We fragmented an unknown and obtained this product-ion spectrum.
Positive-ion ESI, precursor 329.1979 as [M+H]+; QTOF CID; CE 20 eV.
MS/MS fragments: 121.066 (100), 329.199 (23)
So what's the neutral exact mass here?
328.1899
Precursor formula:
C18H25N4O2+
Interpreted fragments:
121.066 C8H9O+
Which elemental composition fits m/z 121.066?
C8H9O+
What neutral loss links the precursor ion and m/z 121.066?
C10H16N4O
Fingerprint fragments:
121.066 = methoxybenzyl
Empirical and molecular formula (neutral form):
C18H24N4O2
How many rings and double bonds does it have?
9
Structural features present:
methoxy; tertiary amine; benzene ring
What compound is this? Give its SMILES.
COc1ccc(CN2CCCN(c3nnc(C4CC4)o3)CC2)cc1
State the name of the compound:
1-(5-cyclopropyl-1,3,4-oxadiazol-2-yl)-4-[(4-methoxyphenyl)methyl]-1,4-diazepane
